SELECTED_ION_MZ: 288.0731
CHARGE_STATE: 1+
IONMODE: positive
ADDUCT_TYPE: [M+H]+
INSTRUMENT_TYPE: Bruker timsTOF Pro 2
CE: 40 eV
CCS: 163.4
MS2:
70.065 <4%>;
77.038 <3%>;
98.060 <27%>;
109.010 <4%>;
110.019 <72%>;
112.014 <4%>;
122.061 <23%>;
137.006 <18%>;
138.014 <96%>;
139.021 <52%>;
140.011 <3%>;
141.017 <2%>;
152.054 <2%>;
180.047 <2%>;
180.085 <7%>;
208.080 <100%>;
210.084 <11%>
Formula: C12H17NO3S2
Smiles: Cc1sc(C(=O)N2CCCC2)cc1CS(C)(=O)=O
